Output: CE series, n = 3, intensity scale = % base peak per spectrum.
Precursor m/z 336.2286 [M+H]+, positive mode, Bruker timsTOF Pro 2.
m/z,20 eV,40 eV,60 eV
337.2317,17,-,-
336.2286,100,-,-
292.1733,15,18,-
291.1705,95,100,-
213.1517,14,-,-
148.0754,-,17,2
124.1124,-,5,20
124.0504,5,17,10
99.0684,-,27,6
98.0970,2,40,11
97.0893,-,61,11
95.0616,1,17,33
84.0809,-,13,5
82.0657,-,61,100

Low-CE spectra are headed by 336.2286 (C18H30N3O3+); high-CE spectra are headed by 82.0657 (C5H8N+).
fragments: 291.1705 C16H23N2O3+, 148.0754 C9H10NO+, 124.1124 C8H14N+, 99.0684 C5H9NO+, 98.0970 C6H12N+, 97.0893 C6H11N+, 84.0809 C5H10N+, 82.0657 C5H8N+
formula: C18H29N3O3
smiles: CC(=O)Nc1ccc(OCC(O)CN2CCC(C)(N(C)C)C2)cc1
